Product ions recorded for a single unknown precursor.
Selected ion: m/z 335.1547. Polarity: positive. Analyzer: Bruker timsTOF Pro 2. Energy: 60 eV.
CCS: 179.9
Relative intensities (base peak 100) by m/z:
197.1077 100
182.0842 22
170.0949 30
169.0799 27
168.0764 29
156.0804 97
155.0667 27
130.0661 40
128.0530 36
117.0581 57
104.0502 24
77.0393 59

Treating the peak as [M+H]+ leaves a neutral of 335.1547 - 1.0073 = 334.1474 Da.
Of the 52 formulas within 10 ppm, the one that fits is C16H22N4O2S (+3.2 ppm, RDBE 8).
Assign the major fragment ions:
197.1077 C13H13N2+, loss of C3H10N2O2S
182.0842 C12H10N2+, loss of C4H13N2O2S
104.0502 C7H6N+, loss of C9H17N3O2S
77.0393 C6H5+, loss of C10H18N4O2S; phenyl
The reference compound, CCN(C)S(=O)(=O)NCc1nn(-c2ccccc2)c2c1CCC2, has the formula C16H22N4O2S.
